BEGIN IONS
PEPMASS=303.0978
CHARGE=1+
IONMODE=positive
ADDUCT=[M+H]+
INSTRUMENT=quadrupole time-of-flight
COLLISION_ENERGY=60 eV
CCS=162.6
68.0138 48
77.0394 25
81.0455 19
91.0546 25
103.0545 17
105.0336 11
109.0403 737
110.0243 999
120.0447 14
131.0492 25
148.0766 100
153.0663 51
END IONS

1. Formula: C15H14N2O5
2. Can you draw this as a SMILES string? Cc1ocnc1C(=O)N1CCOc2ccccc2C1C(=O)O
